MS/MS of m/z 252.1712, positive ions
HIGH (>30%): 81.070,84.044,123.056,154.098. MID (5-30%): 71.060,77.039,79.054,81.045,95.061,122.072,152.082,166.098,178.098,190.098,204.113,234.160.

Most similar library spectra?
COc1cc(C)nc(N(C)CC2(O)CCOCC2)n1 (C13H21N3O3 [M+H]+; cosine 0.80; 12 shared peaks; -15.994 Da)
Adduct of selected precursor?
[M+H]+
Exact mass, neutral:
251.1634
Give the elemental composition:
C13H21N3O2
Does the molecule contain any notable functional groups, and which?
alcohol; methoxy; pyrimidine
Translate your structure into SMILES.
COc1cc(C)nc(N(C)C2CCCCC2O)n1
Instrument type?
Bruker timsTOF Pro 2
Energy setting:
40 eV
CCS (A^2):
156.0
